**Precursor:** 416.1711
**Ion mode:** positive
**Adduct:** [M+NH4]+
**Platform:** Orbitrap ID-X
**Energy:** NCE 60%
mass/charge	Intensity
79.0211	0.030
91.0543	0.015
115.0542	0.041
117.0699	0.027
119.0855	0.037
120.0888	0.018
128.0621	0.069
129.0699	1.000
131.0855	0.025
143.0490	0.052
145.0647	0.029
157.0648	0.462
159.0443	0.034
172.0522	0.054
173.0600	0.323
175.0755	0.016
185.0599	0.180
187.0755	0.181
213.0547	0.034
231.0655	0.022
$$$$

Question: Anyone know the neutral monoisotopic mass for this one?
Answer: 398.1366
Question: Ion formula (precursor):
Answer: C22H26NO7+
Question: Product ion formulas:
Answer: 173.0600 C11H9O2+; 157.0648 C11H9O+; 129.0699 C10H9+
Question: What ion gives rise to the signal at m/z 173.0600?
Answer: C11H9O2+
Question: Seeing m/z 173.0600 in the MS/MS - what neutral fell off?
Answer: C11H17NO5
Question: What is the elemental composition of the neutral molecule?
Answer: C22H22O7
Question: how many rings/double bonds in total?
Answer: 12
Question: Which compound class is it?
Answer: Lignan lactones
Question: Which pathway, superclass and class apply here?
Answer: Shikimates and Phenylpropanoids / Lignans
Question: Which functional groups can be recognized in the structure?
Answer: lactone, methoxy, benzene ring
Question: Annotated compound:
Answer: Deoxypodophyllotoxin
Question: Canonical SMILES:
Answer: c12cc3c(cc1C(c1cc(OC)c(OC)c(OC)c1)C1C(=O)OCC1C2)OCO3
Question: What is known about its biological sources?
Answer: Anthriscus sylvestris, Podophyllum peltatum, Sinopodophyllum hexandrum, among others
